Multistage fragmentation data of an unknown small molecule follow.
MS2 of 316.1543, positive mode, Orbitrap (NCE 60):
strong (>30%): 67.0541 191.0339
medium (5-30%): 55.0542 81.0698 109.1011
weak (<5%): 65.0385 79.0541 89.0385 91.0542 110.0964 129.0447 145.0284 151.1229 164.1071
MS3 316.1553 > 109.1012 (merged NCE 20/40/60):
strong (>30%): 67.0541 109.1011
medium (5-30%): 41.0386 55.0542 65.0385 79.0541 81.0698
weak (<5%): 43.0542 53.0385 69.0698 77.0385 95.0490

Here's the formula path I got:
C18H22NO4+ -(C10H9NO4)-> C8H13+
{"adduct": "[M+H]+", "formula": "C18H21NO4", "smiles": "O=C(NCC1(O)CCCCCC1)c1cc2ccccc2oc1=O"}
